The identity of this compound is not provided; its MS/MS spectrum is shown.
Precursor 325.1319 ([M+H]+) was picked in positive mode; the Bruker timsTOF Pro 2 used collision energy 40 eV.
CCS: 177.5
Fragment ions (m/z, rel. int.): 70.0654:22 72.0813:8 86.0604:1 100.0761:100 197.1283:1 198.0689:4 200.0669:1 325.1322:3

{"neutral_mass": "324.1241", "precursor_ion": "C16H22ClN2O3+", "fragments": "198.0689 C10H13ClNO+, 100.0761 C5H10NO+, 72.0813 C4H10N+, 70.0654 C4H8N+", "diagnostic_ions": "100.0761 = methylene-morpholinium; 70.0654 = pyrrolinium (proline/pyrrolidine immonium)", "formula": "C16H21ClN2O3", "rdbe": "7", "smiles": "C1C(C(=O)N2CCC(Oc3cccc(Cl)c3)C2)OCCN1C"}
